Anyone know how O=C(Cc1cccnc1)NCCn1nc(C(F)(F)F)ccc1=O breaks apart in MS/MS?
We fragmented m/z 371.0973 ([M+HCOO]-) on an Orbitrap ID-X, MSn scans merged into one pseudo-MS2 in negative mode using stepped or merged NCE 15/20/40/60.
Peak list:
44.998 | 999 / 66.999 | 248 / 87.005 | 114 / 94.994 | 91 / 115.000 | 353
163.012 | 664 / 325.091 | 100
